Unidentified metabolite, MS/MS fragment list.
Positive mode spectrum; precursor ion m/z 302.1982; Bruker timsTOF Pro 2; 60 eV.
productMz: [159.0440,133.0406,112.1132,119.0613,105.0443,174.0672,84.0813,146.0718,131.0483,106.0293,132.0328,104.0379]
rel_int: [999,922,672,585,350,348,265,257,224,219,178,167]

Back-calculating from [M+H]+, 302.1982 - 1.0073 yields a neutral mass of 301.1909 Da.
Neutral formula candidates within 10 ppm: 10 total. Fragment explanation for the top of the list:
C13H24FN5O2 -1.6 ppm, 31%
C16H23N5O +2.2 ppm, 93%
C11H23F4N5 +6.5 ppm, 54%
Flag: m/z 159.0440 has no C11H23F4N5-derived formula; C16H23N5O gives C8H5N3O+.
We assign C16H23N5O, which fits the MS/MS peaks best (+2.2 ppm; RDBE = 8).
Interpreting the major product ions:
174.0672 C9H8N3O+, loss of C7H16N2
159.0440 C8H5N3O+, loss of C8H19N2
133.0406 C7H5N2O+, loss of C9H19N3
119.0613 C7H7N2+, loss of C9H17N3O
112.1132 C7H14N+, loss of C9H10N4O
105.0443 C6H5N2+, loss of C10H19N3O
84.0813 C5H10N+, loss of C11H14N4O; tetrahydropyridinium (piperidine type)
Substructures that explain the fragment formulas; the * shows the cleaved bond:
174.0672 *C(=O)c1c[nH]cc1-c1cnn(C)c1
159.0440 *C(=O)c1c[nH]cc1-c1cnn(*)c1
112.1132 *C1CCCN(CC)C1
Solution: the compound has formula C16H23N5O and SMILES N(C(=O)c1c[nH]cc1-c1cnn(C)c1)C1CCCN(CC)C1.
